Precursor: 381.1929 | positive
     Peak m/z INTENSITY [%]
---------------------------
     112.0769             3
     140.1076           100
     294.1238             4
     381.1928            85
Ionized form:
[M+H]+
Exact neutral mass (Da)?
380.1848
Candidate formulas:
C21H24N4O3 (+2.1 ppm), C13H25F5N4O3 (+2.5 ppm), C21H27ClF2N2 (+6.7 ppm); 69 CHNOPSFCl formulas within 10 ppm
What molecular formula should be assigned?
C21H24N4O3
What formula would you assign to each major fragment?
294.1238 C17H16N3O2+; 140.1076 C8H14NO+
What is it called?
3-[1-(morpholin-4-yl)cyclobutaneamido]-N-(pyridin-2-yl)benzamide
Structural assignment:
O=C(Nc1ccccn1)c1cccc(NC(=O)C2(N3CCOCC3)CCC2)c1
Which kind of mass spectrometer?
Bruker timsTOF Pro 2
CE:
20 eV
Collision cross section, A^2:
200.9
